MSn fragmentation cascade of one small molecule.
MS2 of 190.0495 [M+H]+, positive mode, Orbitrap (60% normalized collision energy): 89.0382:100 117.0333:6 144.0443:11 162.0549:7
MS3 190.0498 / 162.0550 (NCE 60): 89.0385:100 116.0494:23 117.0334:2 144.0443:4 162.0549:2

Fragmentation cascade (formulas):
C10H8NO3+, minus CO gives C9H8NO2+
FORMULA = C10H7NO3
CLASS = Organoheterocyclic compounds > Isoquinolines and derivatives
SMILES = O=C(O)c1cc2ccccc2c(=O)[nH]1
